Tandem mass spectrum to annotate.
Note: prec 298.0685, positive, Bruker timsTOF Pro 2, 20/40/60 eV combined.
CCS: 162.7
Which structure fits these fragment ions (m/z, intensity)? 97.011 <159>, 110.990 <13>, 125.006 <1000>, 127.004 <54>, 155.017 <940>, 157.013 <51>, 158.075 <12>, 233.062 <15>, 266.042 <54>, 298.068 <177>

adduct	[M+H]+
formula	C12H15N3O2S2
groups	ester; methoxy; thioether; thiophene
smiles	CCc1nnc(SCc2ccsc2C(=O)OC)n1C
